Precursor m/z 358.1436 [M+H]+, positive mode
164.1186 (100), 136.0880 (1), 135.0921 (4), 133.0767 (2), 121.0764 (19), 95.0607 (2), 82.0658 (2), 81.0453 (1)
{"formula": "C18H20ClN5O", "smiles": "c1(C2CCCN(CCc3nc(-c4cccc(Cl)c4)no3)C2)ccn[nH]1", "instrument": "Bruker timsTOF Pro 2", "collision_energy": "40 eV", "ccs": "186.6"}
